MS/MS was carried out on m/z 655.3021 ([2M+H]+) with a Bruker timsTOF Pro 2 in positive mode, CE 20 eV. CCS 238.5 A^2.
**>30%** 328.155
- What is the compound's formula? C19H21NO4
- Top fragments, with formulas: 328.155 C19H22NO4+
